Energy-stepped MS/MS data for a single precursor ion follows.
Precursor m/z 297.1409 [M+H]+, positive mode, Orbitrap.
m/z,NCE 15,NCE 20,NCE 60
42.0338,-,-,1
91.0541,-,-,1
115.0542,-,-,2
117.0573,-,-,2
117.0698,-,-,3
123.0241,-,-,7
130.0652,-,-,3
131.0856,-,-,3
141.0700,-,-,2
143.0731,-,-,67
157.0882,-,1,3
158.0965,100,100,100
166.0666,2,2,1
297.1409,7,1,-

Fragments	158.0965 C11H12N+; 143.0731 C10H9N+
Formula	C18H17FN2O
Smiles	O=C(NCCc1c(C)[nH]c2ccccc12)c1ccccc1F
